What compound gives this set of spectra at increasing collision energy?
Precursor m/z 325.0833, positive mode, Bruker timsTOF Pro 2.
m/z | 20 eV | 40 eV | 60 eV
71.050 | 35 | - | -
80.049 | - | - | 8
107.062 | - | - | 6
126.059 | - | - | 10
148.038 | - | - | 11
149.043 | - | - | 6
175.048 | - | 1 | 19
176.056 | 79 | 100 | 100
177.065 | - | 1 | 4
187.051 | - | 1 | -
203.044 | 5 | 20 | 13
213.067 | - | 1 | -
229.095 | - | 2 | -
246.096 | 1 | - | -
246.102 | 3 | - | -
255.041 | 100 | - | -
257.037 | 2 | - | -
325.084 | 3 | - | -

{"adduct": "[M+H]+", "formula": "C12H15F3N2O3S", "smiles": "CC(C)C(=O)Nc1cc(C(F)(F)F)ccc1NS(C)(=O)=O"}
